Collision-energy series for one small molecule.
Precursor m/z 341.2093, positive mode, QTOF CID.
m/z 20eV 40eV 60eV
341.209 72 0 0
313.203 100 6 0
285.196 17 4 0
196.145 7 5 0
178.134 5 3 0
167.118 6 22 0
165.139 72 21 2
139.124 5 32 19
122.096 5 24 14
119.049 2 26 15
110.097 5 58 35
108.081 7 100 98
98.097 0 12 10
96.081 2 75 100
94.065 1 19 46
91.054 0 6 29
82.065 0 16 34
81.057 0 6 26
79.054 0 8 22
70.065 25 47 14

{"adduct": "[M+H]+", "fragments": "167.118 C9H15N2O+; 165.139 C10H17N2+; 139.124 C8H15N2+; 122.096 C8H12N+; 119.049 C8H7O+; 110.097 C7H12N+; 108.081 C7H10N+; 98.097 C6H12N+", "formula": "C18H24N6O", "smiles": "Cc1ccc(-c2nnn(CC(=O)N3CC4CN(C)CC4(C)C3)n2)cc1"}
